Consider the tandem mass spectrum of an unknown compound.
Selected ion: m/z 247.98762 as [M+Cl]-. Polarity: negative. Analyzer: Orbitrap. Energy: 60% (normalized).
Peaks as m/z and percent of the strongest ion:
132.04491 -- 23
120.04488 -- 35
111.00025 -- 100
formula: C9H8ClNO3
class: Carboxylic acids and derivatives
smiles: O=C(O)CNC(=O)c1ccc(Cl)cc1
